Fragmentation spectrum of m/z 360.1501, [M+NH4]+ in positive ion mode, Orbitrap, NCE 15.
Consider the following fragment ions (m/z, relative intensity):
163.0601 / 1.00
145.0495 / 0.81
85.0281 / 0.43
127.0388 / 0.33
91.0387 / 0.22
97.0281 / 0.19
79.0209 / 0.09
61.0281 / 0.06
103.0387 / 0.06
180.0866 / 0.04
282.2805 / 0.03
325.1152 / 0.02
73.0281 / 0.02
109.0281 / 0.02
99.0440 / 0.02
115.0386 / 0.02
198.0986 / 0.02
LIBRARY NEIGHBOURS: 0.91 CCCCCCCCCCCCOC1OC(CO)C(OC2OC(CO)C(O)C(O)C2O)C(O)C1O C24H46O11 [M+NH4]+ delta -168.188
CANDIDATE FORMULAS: C12H22O11 (+0.2 ppm), C12H21F3N4S2 (+0.9 ppm), C15H23N2O3PS (-1.2 ppm), C16H20ClFN2O3 (+4.8 ppm), C19H16F2N2O2 (-5.0 ppm); 36 CHNOPSFCl formulas within 5 ppm
FORMULA: C12H22O11
FRAGMENTS: 163.0601 C6H11O5+; 145.0495 C6H9O4+; 127.0388 C6H7O3+; 91.0387 C3H7O3+; 85.0281 C4H5O2+
RDBE: 2
SMILES: O=CC(O)C(O)C(O)C(O)COC1OC(CO)C(O)C(O)C1O
NAME: Melibiose, pure
